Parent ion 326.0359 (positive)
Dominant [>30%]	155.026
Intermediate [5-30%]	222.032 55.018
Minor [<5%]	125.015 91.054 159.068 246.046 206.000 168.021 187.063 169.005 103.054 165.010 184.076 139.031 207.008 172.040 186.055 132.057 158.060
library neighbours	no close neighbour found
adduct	[M+H]+
formula	C13H12ClN3O3S
fragments	125.015 C7H6Cl+
diagnostic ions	125.015 = chlorobenzyl
groups	amide, methoxy, benzene ring, pyrimidine, aryl chloride
smiles	COc1ccc(Cl)cc1-c1cc(=O)[nH]c(=S)n1CC(N)=O
instrument	Orbitrap ID-X
collision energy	NCE 60%
